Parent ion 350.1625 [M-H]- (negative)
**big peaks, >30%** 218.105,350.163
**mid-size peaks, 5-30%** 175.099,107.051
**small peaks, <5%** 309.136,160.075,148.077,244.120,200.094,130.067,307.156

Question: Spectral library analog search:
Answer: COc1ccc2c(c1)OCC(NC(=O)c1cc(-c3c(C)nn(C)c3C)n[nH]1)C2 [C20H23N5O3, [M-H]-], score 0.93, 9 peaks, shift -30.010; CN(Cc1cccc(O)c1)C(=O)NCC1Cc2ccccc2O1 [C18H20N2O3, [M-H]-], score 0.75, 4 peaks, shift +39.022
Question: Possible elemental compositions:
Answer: C19H21N5O2 (+0.7 ppm), C16H30FNO2S2 (-1.2 ppm), C15H29NO6S (-5.1 ppm), C11H26ClN9S (-6.4 ppm), C13H25F4NO5 (+8.2 ppm); 40 CHNOPSFCl formulas within 10 ppm
Question: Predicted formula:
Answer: C19H21N5O2
Question: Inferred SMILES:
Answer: C(=O)(NC1COc2ccccc2C1)c1cc(-c2c(C)nn(C)c2C)n[nH]1
Question: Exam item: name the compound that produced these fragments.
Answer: N-(3,4-dihydro-2H-1-benzopyran-3-yl)-1',3',5'-trimethyl-1H,1'H-[3,4'-bipyrazole]-5-carboxamide
Question: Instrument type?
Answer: Bruker timsTOF Pro 2
Question: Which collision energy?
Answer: stepped 20/40/60 eV
Question: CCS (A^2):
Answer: 198.7
